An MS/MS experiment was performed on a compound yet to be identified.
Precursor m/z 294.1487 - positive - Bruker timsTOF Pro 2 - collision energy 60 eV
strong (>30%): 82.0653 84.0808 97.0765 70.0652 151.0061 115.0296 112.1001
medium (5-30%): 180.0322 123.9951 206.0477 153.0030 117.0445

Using [M+H]+, the arithmetic 294.1487 - 1.0073 gives 293.1414 Da for M.
Considering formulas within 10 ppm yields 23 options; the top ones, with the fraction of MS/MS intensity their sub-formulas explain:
C11H23N3O4S +1.7 ppm, 84%
C14H20ClN5 +2.4 ppm, 96%
C12H16FN7O +4.7 ppm, 90%
Discriminating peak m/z 123.9951: C14H20ClN5 explains as C6H3ClN+; C12H16FN7O has no candidate.
Best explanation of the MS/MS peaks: C14H20ClN5 (+2.4 ppm, RDBE 7).
Can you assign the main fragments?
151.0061 C7H4ClN2+, loss of C7H17N3
97.0765 C5H9N2+, loss of C9H12ClN3
84.0808 C5H10N+, loss of C9H11ClN4
82.0653 C5H8N+, loss of C9H13ClN4
70.0652 C4H8N+, loss of C10H13ClN4
Substructures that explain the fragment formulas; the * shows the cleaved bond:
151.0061 *c1ncc(Cl)c(C)c1C#N
70.0652 *CCN(C)C*
Output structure Cc1c(Cl)cnc(NCC2CN(C)CCN2C)c1C#N, formula C14H20ClN5.
